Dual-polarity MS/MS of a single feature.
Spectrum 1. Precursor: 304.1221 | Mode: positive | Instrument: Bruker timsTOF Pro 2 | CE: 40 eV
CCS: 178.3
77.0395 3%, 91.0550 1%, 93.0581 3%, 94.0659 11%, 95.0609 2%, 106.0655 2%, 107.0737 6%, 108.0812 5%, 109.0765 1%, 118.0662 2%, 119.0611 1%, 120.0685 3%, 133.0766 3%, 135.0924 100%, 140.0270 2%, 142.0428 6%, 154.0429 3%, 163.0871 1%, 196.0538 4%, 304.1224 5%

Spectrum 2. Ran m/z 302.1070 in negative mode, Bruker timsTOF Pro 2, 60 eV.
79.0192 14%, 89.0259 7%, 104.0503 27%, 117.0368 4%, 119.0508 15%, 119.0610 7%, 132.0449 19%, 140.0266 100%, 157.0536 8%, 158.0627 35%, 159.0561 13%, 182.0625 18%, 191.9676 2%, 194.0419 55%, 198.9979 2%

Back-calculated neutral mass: 303.1148 from 304.1221 as [M+H]+; 303.1143 from 302.1070 as [M-H]-.
Formula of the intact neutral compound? C16H18ClN3O. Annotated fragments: from the [M+H]+ precursor, 142.0428 C7H9ClN+, 135.0924 C8H11N2+, 108.0812 C7H10N+, 107.0737 C7H9N+, 94.0659 C6H8N+. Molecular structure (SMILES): Cc1ccc(NC(=O)C2CCc3cnn(C)c3C2)cc1Cl.
